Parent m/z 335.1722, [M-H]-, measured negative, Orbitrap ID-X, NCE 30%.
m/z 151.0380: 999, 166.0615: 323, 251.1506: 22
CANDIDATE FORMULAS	C16H24N4O4 (-0.8 ppm), C16H30ClFN2S (-2.2 ppm), C18H31Cl2F (+2.4 ppm), C13H25FN4O5 (-4.2 ppm), C16H27ClF2N2O (+4.4 ppm); 15 CHNOPSFCl formulas within 5 ppm
FORMULA	C16H24N4O4
FRAGMENTS	166.0615 C7H8N3O2-; 151.0380 C6H5N3O2-
SMILES	COc1ncc(NC(=O)NC2CC(C)(C)OC2(C)C)cc1C(N)=O
